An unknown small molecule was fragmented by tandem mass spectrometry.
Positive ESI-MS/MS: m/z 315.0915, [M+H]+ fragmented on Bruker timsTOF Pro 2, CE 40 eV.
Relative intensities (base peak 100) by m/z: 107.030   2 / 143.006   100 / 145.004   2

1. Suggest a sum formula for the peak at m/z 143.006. C7H5ClF+
2. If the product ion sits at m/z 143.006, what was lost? C7H12N2O3
3. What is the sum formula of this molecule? C14H16ClFN2O3
4. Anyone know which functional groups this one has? carboxylic acid; lactam; tertiary amine; benzene ring; aryl fluoride; aryl chloride
5. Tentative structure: OC(=O)CN1CCC(N(C)Cc2ccc(F)cc2Cl)C1=O
